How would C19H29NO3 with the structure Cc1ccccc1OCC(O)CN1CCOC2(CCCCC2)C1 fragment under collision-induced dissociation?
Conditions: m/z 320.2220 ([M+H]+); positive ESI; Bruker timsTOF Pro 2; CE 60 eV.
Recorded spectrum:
- +++ (>30%): 91.0549 [C7H7+] 95.0862 [C7H11+] 124.1127 [C8H14N+] 138.1282 [C9H16N+] 93.0707 [C7H9+] 77.0391 [C6H5+]
- ++ (5-30%): 112.0766 [C6H10NO+] 88.0764 [C4H10NO+] 119.0858 [C9H11+] 67.0549 [C5H7+] 94.0657 [C6H8N+] 79.0553 [C6H7+] 96.0815 [C6H10N+] 130.0866 [C6H12NO2+] 121.0656 [C8H9O+] 117.0704 [C9H9+]
